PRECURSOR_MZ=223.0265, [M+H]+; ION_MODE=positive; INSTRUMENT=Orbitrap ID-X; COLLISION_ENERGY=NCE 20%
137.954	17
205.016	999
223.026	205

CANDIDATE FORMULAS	C10H7ClN2O2 (-1.7 ppm), C5H8Cl2N6 (+2.1 ppm), C6H5F3N4S (+2.3 ppm); 9 CHNOPSFCl formulas within 5 ppm
FORMULA	C10H7ClN2O2
FRAGMENTS	205.016 C10H6ClN2O+
SMILES	O=C(O)c1cn[nH]c1-c1cccc(Cl)c1
NAME	5-(3-chlorophenyl)-1H-pyrazole-4-carboxylic acid
